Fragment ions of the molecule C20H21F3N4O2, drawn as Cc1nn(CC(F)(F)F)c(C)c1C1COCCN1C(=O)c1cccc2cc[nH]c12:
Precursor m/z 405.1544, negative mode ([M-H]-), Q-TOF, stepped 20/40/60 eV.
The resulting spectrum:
110.041 (10)
116.051 (93)
131.062 (3)
136.065 (33)
160.040 (92)
179.063 (8)
185.072 (10)
199.069 (20)
219.076 (41)
345.135 (3)
385.149 (14)
405.155 (100)
CCS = 189.3
